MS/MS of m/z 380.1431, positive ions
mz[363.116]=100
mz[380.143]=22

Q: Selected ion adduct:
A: [M+H]+
Q: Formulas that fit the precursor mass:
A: C21H21N3O2S (+1.0 ppm), C9H24F2N7O3PS (-2.3 ppm), C18H19F6NO (-3.3 ppm), C12H22ClN7O5 (-3.4 ppm), C16H21F4N3OS (+4.4 ppm); 54 CHNOPSFCl formulas within 5 ppm
Q: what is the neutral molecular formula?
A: C21H21N3O2S
Q: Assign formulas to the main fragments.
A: 363.116 C21H19N2O2S+
Q: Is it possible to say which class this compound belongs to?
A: Organoheterocyclic compounds > Piperidines > Phenylpiperidines
Q: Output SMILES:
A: NC1CCCN(c2c(C=C3SC(=O)NC3=O)cccc2-c2ccccc2)C1
Q: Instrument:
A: Orbitrap ID-X
Q: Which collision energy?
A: NCE 15
